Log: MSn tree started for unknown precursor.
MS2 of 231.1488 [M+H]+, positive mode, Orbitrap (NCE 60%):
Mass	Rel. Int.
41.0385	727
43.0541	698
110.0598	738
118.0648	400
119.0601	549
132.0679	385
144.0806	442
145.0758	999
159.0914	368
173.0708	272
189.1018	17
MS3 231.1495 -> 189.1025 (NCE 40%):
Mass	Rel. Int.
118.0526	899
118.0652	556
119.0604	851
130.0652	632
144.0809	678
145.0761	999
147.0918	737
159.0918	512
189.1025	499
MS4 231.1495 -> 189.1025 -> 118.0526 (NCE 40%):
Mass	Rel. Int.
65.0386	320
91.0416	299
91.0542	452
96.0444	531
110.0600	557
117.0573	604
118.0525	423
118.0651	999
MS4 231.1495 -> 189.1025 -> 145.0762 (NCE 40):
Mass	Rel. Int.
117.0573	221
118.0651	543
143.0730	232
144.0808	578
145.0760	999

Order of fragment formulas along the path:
C14H19N2O+ -(C3H6)-> C11H13N2O+ -(C4H7O)-> C7H6N2+
C14H19N2O+ -(C3H6)-> C11H13N2O+ -(C2H4O)-> C9H9N2+
Deduce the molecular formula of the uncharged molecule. C14H18N2O. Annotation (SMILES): CC(C)C(=O)c1c(C(C)C)nn2ccccc12. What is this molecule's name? ibudilast.
